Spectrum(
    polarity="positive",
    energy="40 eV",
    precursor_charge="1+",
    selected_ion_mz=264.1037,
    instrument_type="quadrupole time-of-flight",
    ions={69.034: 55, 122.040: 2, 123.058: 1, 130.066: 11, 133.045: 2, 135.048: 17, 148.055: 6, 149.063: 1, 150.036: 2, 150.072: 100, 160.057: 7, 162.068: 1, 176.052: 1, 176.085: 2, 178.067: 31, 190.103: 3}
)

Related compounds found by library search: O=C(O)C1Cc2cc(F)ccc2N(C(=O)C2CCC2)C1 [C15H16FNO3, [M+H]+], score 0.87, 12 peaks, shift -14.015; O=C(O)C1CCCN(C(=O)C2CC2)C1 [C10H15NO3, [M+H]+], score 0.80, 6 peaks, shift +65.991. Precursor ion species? [M+H]+. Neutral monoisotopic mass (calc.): 263.0958. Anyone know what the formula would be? C14H14FNO3. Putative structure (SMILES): O=C(O)C1Cc2cc(F)ccc2N(C(=O)C2CC2)C1.
